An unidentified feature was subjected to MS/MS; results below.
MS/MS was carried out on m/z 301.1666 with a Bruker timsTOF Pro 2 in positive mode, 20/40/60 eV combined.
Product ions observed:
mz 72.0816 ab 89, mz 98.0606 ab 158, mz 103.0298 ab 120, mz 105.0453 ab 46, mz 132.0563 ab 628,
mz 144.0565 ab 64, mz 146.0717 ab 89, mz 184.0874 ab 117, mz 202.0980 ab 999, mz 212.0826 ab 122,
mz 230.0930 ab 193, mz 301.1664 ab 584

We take [M+H]+, so the intact neutral weighs 301.1666 - 1.0073 = 300.1593 Da.
Note: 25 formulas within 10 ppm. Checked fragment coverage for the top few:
C16H20N4O2 +2.3 ppm, 100%
C8H24N6O4S +4.5 ppm, 58%
C11H21ClN8 +5.2 ppm, 55%
C9H17FN10O +7.5 ppm, 90%
Most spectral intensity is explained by C16H20N4O2; it sits at +2.3 ppm with RDBE 9.
Product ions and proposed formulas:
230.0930 C12H12N3O2+, loss of pyrrolidine (C4H9N)
212.0826 C12H10N3O+, loss of C4H11NO
202.0980 C11H12N3O+, loss of C5H9NO
184.0874 C11H10N3+, loss of C5H11NO2
132.0563 C7H6N3+, loss of C9H15NO2
103.0298 C6H3N2+, loss of C10H18N2O2
98.0606 C5H8NO+, loss of C11H13N3O
Substructure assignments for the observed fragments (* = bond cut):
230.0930 *C(=O)C1(O)CCCN(c2cc(C#N)ccn2)C1
212.0826 *C(=O)C1(*)CCCN(c2cc(C#N)ccn2)C1
202.0980 *C1(O)CCCN(c2cc(C#N)ccn2)C1
184.0874 *C1(*)CCCN(c2cc(C#N)ccn2)C1
The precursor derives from 2-[3-hydroxy-3-(pyrrolidine-1-carbonyl)piperidin-1-yl]pyridine-4-carbonitrile (C16H20N4O2), SMILES N#Cc1ccnc(N2CCCC(O)(C(=O)N3CCCC3)C2)c1.
